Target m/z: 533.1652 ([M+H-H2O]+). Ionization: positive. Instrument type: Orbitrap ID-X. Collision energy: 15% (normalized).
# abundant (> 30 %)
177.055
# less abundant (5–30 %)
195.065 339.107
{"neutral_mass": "550.1686", "formula": "C26H30O13", "fragments": "339.107 C16H19O8+, 195.065 C10H11O4+, 177.055 C10H9O3+", "groups": "ester; lactone; phenol; alcohol; methoxy; benzene ring", "smiles": "C=CC1C(OC2OC(CO)C(O)C(OC(=O)C=Cc3ccc(O)c(OC)c3)C2O)OC=C2C(=O)OCCC21O"}
